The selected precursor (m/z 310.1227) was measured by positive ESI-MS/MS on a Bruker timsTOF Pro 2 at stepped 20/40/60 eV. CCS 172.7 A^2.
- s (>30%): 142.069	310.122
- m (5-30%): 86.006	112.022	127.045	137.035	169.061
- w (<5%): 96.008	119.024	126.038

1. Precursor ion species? [M+H]+
2. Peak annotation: 169.061 C7H9N2O3+; 142.069 C7H12NS+; 137.035 C6H5N2O2+; 127.045 C6H9NS+; 126.038 C6H8NS+; 86.006 C3H4NS+
3. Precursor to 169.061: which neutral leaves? C7H11NS
4. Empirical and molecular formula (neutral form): C14H19N3O3S
5. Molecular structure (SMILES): COC(=O)C1=C(C)NC(=O)NC1c1cnc(C(C)(C)C)s1
6. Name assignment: methyl 4-(2-tert-butyl-1,3-thiazol-5-yl)-6-methyl-2-oxo-1,2,3,4-tetrahydropyrimidine-5-carboxylate
